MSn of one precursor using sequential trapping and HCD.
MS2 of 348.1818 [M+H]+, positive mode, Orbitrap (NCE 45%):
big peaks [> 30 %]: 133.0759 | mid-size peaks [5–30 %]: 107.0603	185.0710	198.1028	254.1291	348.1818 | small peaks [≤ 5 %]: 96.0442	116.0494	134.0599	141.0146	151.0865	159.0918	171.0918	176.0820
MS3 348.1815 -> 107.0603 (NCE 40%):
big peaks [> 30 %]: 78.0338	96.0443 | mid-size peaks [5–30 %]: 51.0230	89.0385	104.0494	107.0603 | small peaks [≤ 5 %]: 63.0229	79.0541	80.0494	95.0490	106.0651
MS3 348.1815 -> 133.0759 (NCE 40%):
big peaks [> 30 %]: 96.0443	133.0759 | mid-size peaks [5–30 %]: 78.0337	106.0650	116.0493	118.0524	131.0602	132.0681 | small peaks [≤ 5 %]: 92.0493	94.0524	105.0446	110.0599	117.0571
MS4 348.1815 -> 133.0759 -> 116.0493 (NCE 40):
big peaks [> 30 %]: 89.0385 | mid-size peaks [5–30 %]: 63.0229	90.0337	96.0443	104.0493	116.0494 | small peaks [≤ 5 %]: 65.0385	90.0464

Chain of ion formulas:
C20H22N5O+ -(C14H15N3O)-> C6H7N2+
C20H22N5O+ -(C12H13N3O)-> C8H9N2+ -(H3N)-> C8H6N+
{"formula": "C20H21N5O", "smiles": "CN(C(=O)c1cc(-c2ccccc2)nn1C)C1CN(c2ccccn2)C1"}
